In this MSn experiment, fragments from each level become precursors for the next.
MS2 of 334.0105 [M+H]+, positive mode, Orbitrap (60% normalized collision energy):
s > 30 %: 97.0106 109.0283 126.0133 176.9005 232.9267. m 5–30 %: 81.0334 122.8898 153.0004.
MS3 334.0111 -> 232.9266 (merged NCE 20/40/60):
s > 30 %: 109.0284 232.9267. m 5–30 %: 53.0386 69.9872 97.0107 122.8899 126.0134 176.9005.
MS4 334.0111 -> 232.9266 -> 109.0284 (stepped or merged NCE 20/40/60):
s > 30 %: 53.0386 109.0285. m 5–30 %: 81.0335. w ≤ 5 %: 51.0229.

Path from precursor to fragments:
C12H17BrNO3S+ -(C5H11NO)-> C7H6BrO2S+
Empirical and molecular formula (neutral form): C12H16BrNO3S
SMILES: Brc1sc(CNCC2CCOC2)c2c1OCCO2
